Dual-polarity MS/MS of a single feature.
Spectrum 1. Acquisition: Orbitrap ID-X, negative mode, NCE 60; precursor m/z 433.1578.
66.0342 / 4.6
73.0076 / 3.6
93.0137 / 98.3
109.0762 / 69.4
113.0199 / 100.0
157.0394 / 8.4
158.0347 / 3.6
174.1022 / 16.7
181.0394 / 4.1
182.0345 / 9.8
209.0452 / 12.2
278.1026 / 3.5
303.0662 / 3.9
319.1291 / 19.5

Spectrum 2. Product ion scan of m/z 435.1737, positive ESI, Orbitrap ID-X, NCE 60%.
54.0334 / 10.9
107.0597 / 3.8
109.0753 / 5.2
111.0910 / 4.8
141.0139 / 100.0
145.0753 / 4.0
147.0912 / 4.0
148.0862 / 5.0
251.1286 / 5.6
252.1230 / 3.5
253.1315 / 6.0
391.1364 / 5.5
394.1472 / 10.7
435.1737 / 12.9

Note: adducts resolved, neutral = 434.1651 from 433.1578 as [M-H]-, 434.1664 from 435.1737 as [M+H]+.
Formula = C23H20F2N6O
Fragments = from the [M+H]+ precursor, 111.0910 C6H11N2+, 109.0753 C6H9N2+, 107.0597 C6H7N2+
Smiles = Cc1nn(-c2ccc(Nc3ccc(NC(=O)c4c(F)cccc4F)cc3)nn2)c(C)c1C
